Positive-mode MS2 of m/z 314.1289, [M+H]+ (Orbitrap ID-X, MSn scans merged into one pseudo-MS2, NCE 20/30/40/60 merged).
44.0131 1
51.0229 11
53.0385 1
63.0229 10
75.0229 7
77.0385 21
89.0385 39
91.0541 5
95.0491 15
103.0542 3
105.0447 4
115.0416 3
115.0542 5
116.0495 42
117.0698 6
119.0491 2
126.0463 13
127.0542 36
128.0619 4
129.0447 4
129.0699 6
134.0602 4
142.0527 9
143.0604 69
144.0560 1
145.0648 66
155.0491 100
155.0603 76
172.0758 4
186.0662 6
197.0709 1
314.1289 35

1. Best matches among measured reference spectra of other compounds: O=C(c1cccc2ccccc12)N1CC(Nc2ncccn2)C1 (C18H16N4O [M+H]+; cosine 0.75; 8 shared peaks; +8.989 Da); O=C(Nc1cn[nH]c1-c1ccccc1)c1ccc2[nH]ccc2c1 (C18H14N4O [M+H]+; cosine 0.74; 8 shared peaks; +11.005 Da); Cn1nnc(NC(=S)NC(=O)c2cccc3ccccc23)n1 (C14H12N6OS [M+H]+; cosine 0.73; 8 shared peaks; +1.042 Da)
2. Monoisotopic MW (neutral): 313.1215
3. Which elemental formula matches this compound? C20H15N3O
4. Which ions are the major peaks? 155.0491 C11H7O+, 143.0604 C9H7N2+, 127.0542 C10H7+, 116.0495 C8H6N+, 77.0385 C6H5+
5. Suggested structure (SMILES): O=C(NN=Cc1c[nH]c2ccccc12)c1cccc2ccccc12
